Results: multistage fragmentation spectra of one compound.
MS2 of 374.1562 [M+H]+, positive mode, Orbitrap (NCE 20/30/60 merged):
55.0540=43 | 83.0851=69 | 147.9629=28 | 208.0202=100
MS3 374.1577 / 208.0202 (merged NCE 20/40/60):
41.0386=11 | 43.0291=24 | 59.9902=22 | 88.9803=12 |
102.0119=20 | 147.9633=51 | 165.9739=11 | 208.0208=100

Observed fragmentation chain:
C16H28N3O3S2+, minus C11H18O gives C5H10N3O2S2+
- Formula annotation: C16H27N3O3S2
- Proposed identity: 4-butyl-N-[5-(propylsulfonyl)-1,3,4-thiadiazol-2-yl]cyclohexanecarboxamide
- Best-matching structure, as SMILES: S(=O)(=O)(CCC)c1nnc(NC(=O)C2CCC(CCCC)CC2)s1
